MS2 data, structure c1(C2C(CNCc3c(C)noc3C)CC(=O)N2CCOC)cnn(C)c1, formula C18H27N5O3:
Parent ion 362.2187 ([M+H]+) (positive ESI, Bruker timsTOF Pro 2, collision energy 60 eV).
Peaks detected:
[68.050:650] "C4H6N+",
[80.049:173] "C5H6N+",
[82.065:56] "C5H8N+",
[93.058:66] "C6H7N+",
[94.065:296] "C6H8N+",
[95.061:150] "C5H7N2+",
[105.045:54] "C6H5N2+",
[110.061:310] "C6H8NO+",
[121.077:999] "C7H9N2+",
[133.075:61] "C8H9N2+",
[149.071:153] "C8H9N2O+",
[192.114:75] "C10H14N3O+"
